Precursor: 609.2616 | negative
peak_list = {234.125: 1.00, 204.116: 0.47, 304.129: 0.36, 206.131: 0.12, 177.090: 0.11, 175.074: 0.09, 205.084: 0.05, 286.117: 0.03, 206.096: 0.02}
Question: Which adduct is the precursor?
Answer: [2M-H]-
Question: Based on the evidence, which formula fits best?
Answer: C13H18F3N3O2
Question: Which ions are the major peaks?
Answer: 234.125 C12H16N3O2-
Question: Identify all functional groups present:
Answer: amide, alcohol, pyrimidine, trifluoromethyl
Question: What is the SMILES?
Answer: CCN(CC(O)C(F)(F)F)C(=O)c1cncnc1C(C)C
Question: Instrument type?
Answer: Bruker timsTOF Pro 2
Question: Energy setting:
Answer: stepped 20/40/60 eV
Question: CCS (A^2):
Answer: 229.1
